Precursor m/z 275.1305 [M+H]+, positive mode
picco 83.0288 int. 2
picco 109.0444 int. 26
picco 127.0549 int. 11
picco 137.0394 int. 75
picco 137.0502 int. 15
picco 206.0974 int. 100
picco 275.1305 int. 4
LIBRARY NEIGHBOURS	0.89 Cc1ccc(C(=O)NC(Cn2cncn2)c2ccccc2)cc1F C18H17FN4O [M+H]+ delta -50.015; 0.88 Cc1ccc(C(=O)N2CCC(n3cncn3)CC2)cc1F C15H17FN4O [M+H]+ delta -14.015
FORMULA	C14H15FN4O
FRAGMENTS	206.0974 C12H13FNO+; 137.0394 C8H6FO+; 109.0444 C7H6F+
RDBE	9
SMILES	Cc1cc(C(=O)NC2CC(n3cncn3)C2)ccc1F
INSTRUMENT	Orbitrap ID-X
COLLISION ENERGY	stepped or merged NCE 15/20/60
